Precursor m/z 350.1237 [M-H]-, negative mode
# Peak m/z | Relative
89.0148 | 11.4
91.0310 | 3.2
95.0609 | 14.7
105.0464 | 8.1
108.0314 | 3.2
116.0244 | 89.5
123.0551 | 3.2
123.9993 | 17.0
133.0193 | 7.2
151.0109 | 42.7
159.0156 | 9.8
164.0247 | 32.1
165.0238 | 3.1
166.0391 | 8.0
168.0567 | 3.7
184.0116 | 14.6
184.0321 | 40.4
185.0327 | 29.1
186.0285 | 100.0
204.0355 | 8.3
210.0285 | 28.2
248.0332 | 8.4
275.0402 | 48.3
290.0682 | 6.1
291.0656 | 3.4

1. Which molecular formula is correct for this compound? C16H16F3N5O
2. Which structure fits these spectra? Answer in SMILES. FC(F)(F)c1ccc(C#N)c(NC2CCOC2c2cnn(C)c2C)n1
3. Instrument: Bruker timsTOF Pro 2
4. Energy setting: 60 eV
5. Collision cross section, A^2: 177.4
